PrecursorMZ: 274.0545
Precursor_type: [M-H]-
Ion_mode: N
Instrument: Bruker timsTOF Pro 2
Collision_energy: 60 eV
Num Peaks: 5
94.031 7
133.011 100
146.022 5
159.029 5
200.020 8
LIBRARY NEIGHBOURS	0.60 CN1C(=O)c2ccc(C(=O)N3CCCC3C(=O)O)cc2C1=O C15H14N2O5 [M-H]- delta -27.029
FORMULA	C14H13NO3S
SMILES	O=C(O)CN(C(=O)c1ccc2sccc2c1)C1CC1
